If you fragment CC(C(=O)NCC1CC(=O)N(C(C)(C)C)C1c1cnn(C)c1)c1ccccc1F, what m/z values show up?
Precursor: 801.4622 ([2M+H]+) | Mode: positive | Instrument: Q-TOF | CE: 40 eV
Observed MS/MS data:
234.1604	999	C13H20N3O+
401.2350	748	C22H30FN4O2+
178.0981	398
222.1602	260	C12H20N3O+
345.1725	81	C18H22FN4O2+
166.0981	65
319.1818	20	C18H24FN2O2+
CCS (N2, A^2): 290.5
